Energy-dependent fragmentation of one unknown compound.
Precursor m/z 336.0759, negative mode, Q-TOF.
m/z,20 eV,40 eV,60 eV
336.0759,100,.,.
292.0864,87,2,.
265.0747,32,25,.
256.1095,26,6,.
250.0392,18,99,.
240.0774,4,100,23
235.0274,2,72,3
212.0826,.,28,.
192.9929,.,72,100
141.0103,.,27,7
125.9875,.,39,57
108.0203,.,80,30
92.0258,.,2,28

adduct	[M-H]-
formula	C15H16ClN3O4
smiles	COc1cc(C(=O)Nc2cnn(C(C)(C)C(=O)O)c2)ccc1Cl
